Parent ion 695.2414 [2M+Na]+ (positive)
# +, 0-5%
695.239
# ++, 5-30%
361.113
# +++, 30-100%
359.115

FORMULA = C15H20N4O3S
INSTRUMENT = Bruker timsTOF Pro 2
COLLISION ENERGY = 20 eV
CCS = 258.4
